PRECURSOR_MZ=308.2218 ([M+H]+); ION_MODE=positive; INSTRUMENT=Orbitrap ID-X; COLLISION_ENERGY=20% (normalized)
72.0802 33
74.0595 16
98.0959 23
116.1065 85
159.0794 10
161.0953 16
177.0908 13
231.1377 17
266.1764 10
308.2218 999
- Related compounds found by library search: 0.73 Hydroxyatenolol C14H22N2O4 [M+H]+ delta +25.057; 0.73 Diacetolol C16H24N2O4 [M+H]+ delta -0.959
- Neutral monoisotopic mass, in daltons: 307.2147
- Suggest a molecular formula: C18H29NO3
- Write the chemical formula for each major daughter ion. 116.1065 C6H14NO+, 72.0802 C4H10N+
- Double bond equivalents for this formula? 5
- What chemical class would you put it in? Benzenoids > Phenols > Tyrosols and derivatives
- Common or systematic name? Levobetaxolol
- Canonical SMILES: C1CC1COCCc1ccc(OCC(O)CNC(C)C)cc1
